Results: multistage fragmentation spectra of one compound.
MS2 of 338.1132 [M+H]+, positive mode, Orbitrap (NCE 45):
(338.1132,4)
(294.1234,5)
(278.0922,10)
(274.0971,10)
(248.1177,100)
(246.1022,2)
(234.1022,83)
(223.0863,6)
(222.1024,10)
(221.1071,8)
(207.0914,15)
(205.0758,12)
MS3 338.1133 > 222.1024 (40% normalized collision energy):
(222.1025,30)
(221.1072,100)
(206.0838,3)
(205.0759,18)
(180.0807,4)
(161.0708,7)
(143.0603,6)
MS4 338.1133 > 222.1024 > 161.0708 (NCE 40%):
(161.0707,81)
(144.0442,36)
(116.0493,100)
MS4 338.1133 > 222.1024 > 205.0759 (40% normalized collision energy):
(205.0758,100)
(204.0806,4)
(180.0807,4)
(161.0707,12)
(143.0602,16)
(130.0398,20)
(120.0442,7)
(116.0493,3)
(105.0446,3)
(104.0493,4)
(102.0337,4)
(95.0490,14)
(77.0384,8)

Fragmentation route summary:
C18H16N3O4+ -(C4H4O4)-> C14H12N3+ -(H3N)-> C14H9N2+
{"formula": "C18H15N3O4", "smiles": "O=C(O)CC(Nc1nc(-c2ccccc2)nc2ccccc12)C(=O)O"}
